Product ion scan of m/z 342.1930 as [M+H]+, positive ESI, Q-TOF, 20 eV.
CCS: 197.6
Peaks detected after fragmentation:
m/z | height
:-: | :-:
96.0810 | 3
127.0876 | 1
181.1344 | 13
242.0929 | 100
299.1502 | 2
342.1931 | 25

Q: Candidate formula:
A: C18H23N5O2
Q: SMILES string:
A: C(=O)(c1ccc(CNC(=O)c2cnn(C)c2)cc1)N1CCN(C)CC1
Q: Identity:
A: 1-methyl-N-{[4-(4-methylpiperazine-1-carbonyl)phenyl]methyl}-1H-pyrazole-4-carboxamide
